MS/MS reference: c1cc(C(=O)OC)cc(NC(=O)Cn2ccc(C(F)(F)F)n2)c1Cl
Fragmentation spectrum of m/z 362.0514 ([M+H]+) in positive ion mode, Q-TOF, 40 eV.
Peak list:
99.035   3%, 101.020   9%, 129.026   4%, 146.024   6%,
149.033   100%, 198.032   13%, 294.049   20%
